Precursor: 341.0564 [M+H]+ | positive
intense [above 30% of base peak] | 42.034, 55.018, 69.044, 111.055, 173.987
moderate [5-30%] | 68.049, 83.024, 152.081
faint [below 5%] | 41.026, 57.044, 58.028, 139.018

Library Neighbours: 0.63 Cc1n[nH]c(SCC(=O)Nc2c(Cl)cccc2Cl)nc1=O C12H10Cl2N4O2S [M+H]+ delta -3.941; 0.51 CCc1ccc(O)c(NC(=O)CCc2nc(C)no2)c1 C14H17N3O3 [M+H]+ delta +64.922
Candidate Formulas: C14H14Cl2N4O2 (-0.8 ppm), C7H13ClF4N6OS (-1.5 ppm), C11H10FN6O4P (+1.8 ppm), C17H12ClF3O2 (+3.9 ppm); 64 CHNOPSFCl formulas within 5 ppm
Formula: C14H14Cl2N4O2
Precursor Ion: C14H15Cl2N4O2+
Smiles: Cc1noc(C2CN(CC(=O)Nc3ccc(Cl)c(Cl)c3)C2)n1
Instrument: Orbitrap ID-X
Collision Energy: NCE 60
